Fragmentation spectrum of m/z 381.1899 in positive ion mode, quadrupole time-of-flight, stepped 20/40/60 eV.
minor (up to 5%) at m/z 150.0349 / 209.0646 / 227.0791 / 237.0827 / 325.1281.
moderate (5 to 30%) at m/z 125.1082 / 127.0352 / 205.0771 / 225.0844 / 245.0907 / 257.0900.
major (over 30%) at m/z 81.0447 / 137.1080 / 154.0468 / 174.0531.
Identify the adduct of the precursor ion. [M+H]+
Theoretical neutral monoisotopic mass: 380.1824
Formula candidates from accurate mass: C19H23F3N4O (+0.6 ppm), C13H28ClF3N4O3 (+6.4 ppm), C13H26ClFN8O2 (-6.6 ppm), C14H24N10OS (-7.6 ppm), C17H25FN6OS (+8.3 ppm); 69 CHNOPSFCl formulas within 10 ppm
Elemental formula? C19H23F3N4O
Which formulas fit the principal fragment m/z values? 257.0900 C12H12F3N2O+, 245.0907 C11H12F3N2O+, 225.0844 C11H11F2N2O+, 205.0771 C11H10FN2O+, 174.0531 C8H7F3N+, 154.0468 C8H6F2N+, 125.1082 C7H13N2+, 81.0447 C4H5N2+
IHD? 9
Identify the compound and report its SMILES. CC(C)(C)n1cc(CNC2CCN(c3ccccc3C(F)(F)F)C2=O)cn1
Putative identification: 3-{[(1-tert-butyl-1H-pyrazol-4-yl)methyl]amino}-1-[2-(trifluoromethyl)phenyl]pyrrolidin-2-one
